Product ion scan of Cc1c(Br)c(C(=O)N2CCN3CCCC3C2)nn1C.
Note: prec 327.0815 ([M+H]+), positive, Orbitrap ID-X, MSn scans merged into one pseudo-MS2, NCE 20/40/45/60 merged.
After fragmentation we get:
mass_to_charge = 56.049 | height = 536 | id = C3H6N+; mass_to_charge = 93.045 | height = 79 | id = C5H5N2+; mass_to_charge = 94.052 | height = 54 | id = C5H6N2+; mass_to_charge = 96.081 | height = 21 | id = C6H10N+; mass_to_charge = 97.076 | height = 26 | id = C5H9N2+
mass_to_charge = 104.933 | height = 49; mass_to_charge = 120.056 | height = 40 | id = C6H6N3+; mass_to_charge = 121.063 | height = 27 | id = C6H7N3+; mass_to_charge = 125.107 | height = 68 | id = C7H13N2+; mass_to_charge = 131.944 | height = 126
mass_to_charge = 199.982 | height = 99 | id = C6H7BrN3+; mass_to_charge = 200.966 | height = 1000 | id = C6H6BrN2O+; mass_to_charge = 244.008 | height = 161 | id = C8H11BrN3O+; mass_to_charge = 284.039 | height = 76 | id = C11H15BrN3O+; mass_to_charge = 327.081 | height = 921 | id = C13H20BrN4O+
